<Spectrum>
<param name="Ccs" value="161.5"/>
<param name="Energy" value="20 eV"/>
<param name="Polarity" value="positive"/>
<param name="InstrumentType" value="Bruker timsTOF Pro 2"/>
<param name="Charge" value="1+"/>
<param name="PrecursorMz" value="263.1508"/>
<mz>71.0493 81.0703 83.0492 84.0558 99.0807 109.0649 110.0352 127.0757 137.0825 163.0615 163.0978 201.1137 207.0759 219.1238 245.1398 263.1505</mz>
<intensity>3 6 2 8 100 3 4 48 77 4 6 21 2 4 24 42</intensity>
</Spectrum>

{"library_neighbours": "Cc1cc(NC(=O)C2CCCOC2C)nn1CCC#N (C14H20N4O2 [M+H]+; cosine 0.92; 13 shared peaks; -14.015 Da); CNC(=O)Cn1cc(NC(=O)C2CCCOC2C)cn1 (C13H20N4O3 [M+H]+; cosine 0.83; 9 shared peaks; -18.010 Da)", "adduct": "[M+H]+", "candidate_formulas": "C13H18N4O2 (+2.1 ppm), C13H26OS2 (+3.9 ppm), C12H23ClN2O2 (-4.9 ppm), C8H18F4N4O (+7.1 ppm), C12H22O6 (+7.2 ppm); 8 CHNOPSFCl formulas within 10 ppm", "formula": "C13H18N4O2", "fragments": "137.0825 C6H9N4+, 127.0757 C7H11O2+, 99.0807 C6H11O+", "rdbe": "7", "smiles": "CC1OCCCC1C(=O)Nc1ccn(CCC#N)n1"}
